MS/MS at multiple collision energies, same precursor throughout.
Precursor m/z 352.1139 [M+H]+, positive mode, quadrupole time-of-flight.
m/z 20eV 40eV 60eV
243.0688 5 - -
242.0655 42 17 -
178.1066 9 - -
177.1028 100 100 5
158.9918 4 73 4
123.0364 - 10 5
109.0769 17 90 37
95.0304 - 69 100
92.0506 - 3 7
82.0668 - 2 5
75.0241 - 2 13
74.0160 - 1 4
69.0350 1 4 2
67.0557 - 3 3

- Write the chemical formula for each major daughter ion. 242.0655 C11H13FNO2S+, 158.9918 C6H4FO2S+, 95.0304 C6H4F+
- Proposed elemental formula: C16H18FN3O3S
- Putative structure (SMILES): O=S(=O)(NC1(c2noc(C3CC3)n2)CCCC1)c1ccc(F)cc1
